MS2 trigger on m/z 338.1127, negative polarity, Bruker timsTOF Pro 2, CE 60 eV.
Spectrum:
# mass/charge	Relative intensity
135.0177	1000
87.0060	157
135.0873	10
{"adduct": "[M-H]-", "neutral_mass": "339.1195", "candidate_formulas": "C17H20F2NO2P (0.0 ppm), C16H16F3N3O2 (+1.5 ppm), C19H15F2N3O (+4.9 ppm), C18H23ClFNS (-7.1 ppm); 64 CHNOPSFCl formulas within 10 ppm", "formula": "C16H16F3N3O2", "fragments": "135.0177 C4H2F3N2-", "smiles": "CC1(NC(=O)c2ccc(Cn3ccc(C(F)(F)F)n3)cc2)COC1"}
